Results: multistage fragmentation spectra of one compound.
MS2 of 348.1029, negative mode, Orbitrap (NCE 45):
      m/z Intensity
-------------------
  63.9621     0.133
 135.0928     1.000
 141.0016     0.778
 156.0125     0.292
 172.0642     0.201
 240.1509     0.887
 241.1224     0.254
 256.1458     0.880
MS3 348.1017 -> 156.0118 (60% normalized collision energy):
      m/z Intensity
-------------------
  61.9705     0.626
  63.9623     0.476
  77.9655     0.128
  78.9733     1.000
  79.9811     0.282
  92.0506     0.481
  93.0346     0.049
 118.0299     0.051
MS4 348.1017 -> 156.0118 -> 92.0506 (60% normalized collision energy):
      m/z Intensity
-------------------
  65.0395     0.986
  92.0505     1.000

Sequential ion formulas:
C16H18N3O4S- -(C10H12N2O2)-> C6H6NO2S- -(O2S)-> C6H6N-
Adduct	[M-H]-
Formula	C16H19N3O4S
Smiles	Cc1[nH]c(C2CCN(S(=O)(=O)c3ccccc3)CC2)nc1C(=O)O
